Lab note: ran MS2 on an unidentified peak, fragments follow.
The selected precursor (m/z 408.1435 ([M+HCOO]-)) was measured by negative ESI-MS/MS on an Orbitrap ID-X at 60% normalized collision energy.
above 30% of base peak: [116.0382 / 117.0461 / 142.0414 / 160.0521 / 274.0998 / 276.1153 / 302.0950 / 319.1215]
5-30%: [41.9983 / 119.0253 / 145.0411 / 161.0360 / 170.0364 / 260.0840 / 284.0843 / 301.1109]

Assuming [M+HCOO]-, what neutral mass results? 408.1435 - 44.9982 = 363.1453 Da.
Accurate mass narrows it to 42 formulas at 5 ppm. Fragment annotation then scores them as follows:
C13H20F3N7S 0.0 ppm, 92%
C15H18FN7O3 -0.6 ppm, 98%
C17H22ClN5O2 -2.5 ppm, 89%
C18H17N7O2 +2.5 ppm, 100%
We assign C18H17N7O2, which fits the MS/MS peaks best (+2.5 ppm; RDBE = 14).
Peak-by-peak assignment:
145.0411 C8H5N2O-, loss of C11H13N5O3
41.9983 CNO-, loss of C18H18N6O3; cyanate
Candidate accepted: NC(=O)C1Cc2ccccc2CN1C(=O)c1cccc(-n2nnnc2N)c1, C18H17N7O2.
